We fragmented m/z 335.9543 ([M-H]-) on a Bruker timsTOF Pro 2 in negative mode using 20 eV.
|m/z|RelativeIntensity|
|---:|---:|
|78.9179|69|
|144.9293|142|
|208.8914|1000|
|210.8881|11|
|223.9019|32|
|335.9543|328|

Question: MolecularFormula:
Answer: C10H12BrNO5S
Question: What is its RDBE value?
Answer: 5
Question: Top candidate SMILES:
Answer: CC1(C(=O)O)CCCN1S(=O)(=O)c1ccc(Br)o1
